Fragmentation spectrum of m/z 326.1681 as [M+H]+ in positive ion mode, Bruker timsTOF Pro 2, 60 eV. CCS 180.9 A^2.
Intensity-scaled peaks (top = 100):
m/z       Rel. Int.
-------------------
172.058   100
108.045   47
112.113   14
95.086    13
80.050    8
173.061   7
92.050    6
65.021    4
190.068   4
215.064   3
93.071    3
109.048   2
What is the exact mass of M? 325.1602. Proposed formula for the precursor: C16H22F2N3O2+. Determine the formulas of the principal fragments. 172.058 C8H8F2NO+, 112.113 C7H14N+, 108.045 C6H6NO+. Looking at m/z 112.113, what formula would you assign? C7H14N+. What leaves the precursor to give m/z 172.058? C8H14N2O. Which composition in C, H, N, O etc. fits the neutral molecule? C16H21F2N3O2. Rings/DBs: 7. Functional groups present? urea, pyridine, pyrrolidine. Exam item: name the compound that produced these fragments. (3aR,6aS)-N-{[4-(2,2-difluoroethoxy)pyridin-2-yl]methyl}-octahydrocyclopenta[c]pyrrole-2-carboxamide. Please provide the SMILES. O=C(NCc1cc(OCC(F)F)ccn1)N1CC2CCCC2C1.
